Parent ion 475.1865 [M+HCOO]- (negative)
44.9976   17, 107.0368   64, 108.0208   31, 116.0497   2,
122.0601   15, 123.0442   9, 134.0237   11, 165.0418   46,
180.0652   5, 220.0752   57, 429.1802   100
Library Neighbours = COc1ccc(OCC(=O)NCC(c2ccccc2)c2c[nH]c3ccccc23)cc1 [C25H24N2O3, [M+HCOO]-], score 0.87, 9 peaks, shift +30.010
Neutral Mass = 430.1893
Candidate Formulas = C26H26N2O4 (-2.2 ppm), C26H32ClFS (-3.3 ppm), C11H27F5N8O2S (-3.5 ppm), C19H32ClN4O3P (-4.1 ppm); 77 CHNOPSFCl formulas within 5 ppm
Formula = C26H26N2O4
Fragments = 429.1802 C26H25N2O4-; 220.0752 C15H10NO-; 134.0237 C7H4NO2-; 122.0601 C7H8NO-; 108.0208 C6H4O2-
Neutral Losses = CH2O2 (formic acid from the adduct) to 429.1802
Groups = amide; methoxy; benzene ring; indole
Smiles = COc1ccc(OCC(=O)NCC(c2ccc(OC)cc2)c2c[nH]c3ccccc23)cc1
Instrument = Orbitrap ID-X
Collision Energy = NCE 15/20/60 merged
